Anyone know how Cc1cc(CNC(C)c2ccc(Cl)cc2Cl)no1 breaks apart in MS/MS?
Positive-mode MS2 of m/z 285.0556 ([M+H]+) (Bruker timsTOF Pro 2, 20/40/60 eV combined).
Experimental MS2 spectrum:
**s, above 30% of base peak** 172.9935 [C8H7Cl2+]	113.0715 [C5H9N2O+]	102.0476 [C8H6+]	137.0164 [C8H6Cl+]	101.0388 [C8H5+]
**m, 5-30%** 138.0240 [C8H7Cl+]
